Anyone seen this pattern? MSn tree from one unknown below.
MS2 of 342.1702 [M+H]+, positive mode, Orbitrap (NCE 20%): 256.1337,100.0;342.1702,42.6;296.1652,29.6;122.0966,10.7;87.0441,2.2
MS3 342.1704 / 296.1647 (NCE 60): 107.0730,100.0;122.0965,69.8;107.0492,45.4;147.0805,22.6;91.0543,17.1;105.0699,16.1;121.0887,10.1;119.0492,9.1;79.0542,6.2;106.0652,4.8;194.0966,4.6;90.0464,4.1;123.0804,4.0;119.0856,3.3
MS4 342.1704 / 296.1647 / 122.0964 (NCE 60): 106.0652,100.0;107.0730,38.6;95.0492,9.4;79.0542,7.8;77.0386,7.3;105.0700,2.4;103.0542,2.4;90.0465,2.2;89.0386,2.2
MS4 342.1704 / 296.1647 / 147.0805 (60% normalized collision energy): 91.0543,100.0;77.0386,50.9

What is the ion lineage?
C20H24NO4+, minus CH2O2 gives C19H22NO2+, minus C11H10O2 gives C8H12N+
C20H24NO4+, minus CH2O2 gives C19H22NO2+, minus C9H11NO gives C10H11O+
Give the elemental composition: C20H23NO4
What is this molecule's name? Efaproxiral
Which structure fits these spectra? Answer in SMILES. c1c(C)cc(NC(=O)Cc2ccc(OC(C)(C)C(=O)O)cc2)cc1C
